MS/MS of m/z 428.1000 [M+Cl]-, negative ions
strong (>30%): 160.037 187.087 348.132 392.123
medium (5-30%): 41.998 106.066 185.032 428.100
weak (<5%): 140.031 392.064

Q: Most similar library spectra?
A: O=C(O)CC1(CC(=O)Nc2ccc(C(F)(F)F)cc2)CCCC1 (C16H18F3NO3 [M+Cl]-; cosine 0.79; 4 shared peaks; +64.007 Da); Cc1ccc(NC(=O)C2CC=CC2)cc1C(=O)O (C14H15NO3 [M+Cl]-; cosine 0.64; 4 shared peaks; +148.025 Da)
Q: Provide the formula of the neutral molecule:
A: C19H18F3N3O3
Q: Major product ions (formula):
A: 392.123 C19H17F3N3O3-, 348.132 C18H17F3N3O-, 187.087 C11H11N2O-, 140.031 C7H4F2N-, 41.998 CNO-
Q: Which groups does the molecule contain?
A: urea, carbamate, benzene ring, trifluoromethyl
Q: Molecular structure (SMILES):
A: Cc1ccc(N2CC(CNC(=O)Nc3ccccc3C(F)(F)F)OC2=O)cc1
Q: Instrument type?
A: Orbitrap ID-X
Q: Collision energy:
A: merged NCE 15/20/60
